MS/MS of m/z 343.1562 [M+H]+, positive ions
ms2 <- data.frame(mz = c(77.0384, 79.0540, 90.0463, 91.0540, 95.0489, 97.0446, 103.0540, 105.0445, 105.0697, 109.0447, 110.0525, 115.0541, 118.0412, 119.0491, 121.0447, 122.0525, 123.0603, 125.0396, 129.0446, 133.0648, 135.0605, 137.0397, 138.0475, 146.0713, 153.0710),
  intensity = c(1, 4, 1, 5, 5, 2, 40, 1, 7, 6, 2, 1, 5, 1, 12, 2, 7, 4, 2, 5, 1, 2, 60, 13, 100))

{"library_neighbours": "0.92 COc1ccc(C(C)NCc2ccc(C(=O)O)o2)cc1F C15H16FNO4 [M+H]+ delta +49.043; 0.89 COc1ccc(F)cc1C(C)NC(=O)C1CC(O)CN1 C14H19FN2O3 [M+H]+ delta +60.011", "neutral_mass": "342.1492", "candidate_formulas": "C18H19FN4O2 (-0.8 ppm), C20H23ClN2O (-2.8 ppm), C17H26O5S (-3.4 ppm), C13H28ClN2O4P (+4.1 ppm); 28 CHNOPSFCl formulas within 5 ppm", "formula": "C18H19FN4O2", "groups": "amide, methoxy, benzene ring, pyridine, pyrazole, aryl fluoride", "smiles": "COc1ccc(C(C)NC(=O)Cn2nc(C)c3cccnc32)cc1F", "instrument": "Orbitrap ID-X", "collision_energy": "NCE 60"}
